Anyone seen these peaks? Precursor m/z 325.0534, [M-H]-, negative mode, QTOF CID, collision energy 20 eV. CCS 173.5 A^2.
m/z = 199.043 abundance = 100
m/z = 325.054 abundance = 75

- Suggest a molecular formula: C13H15ClN4O2S
- Formula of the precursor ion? C13H14ClN4O2S-
- What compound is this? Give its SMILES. O=c1[nH]nc(SCc2ccncc2Cl)n1CC1CCCO1
